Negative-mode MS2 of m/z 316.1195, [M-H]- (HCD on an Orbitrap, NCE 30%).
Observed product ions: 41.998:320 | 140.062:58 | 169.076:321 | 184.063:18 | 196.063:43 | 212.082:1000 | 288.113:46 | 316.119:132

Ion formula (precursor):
C18H14N5O-
Give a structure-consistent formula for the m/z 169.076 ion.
C11H9N2-
Neutral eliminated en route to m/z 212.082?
C6H4N2
Which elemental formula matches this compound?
C18H15N5O
Enter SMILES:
c12ccccc1CCc1c-2n[nH]c1C(=O)NN=Cc1cccnc1
